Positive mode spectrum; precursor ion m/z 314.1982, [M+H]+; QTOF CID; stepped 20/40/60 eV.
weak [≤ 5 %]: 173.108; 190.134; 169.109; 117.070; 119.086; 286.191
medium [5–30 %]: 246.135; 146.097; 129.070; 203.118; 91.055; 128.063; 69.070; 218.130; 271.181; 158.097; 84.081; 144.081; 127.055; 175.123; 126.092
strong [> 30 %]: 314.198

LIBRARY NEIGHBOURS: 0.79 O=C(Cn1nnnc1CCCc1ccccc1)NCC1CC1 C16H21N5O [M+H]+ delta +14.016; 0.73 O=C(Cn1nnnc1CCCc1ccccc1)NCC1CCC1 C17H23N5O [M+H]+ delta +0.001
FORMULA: C17H23N5O
FRAGMENTS: 246.135 C12H16N5O+; 126.092 C7H12NO+; 91.055 C7H7+; 84.081 C5H10N+; 69.070 C5H9+
SMILES: c1(CCCc2nnnn2CC(=O)NC(C)C2CC2)ccccc1
